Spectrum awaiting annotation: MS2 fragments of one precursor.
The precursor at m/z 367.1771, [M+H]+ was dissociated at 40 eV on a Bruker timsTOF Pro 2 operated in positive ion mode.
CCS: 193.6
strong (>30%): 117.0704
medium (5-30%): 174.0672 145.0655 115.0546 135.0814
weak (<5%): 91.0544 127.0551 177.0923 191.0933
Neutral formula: C20H22N4O3
What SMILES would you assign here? C(CC(=O)OC)C(NC(=O)c1cn2cc(CN)ccc2n1)c1ccccc1
